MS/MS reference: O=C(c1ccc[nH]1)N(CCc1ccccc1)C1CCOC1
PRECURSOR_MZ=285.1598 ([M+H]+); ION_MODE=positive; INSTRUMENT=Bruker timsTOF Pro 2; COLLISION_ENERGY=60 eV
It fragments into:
77.040 67 C6H5+
79.056 51 C6H7+
94.030 29 C5H4NO+
103.055 57 C8H7+
105.071 100 C8H9+
